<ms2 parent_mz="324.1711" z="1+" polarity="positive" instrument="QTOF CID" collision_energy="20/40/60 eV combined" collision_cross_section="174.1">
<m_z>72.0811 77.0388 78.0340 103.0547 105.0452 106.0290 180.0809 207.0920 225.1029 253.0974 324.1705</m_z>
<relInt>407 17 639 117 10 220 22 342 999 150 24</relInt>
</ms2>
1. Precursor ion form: [M+H]+
2. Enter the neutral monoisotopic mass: 323.1634
3. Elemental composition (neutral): C19H21N3O2
4. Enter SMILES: O=C(NC(Cc1ccccc1)C(=O)N1CCCC1)c1ccccn1
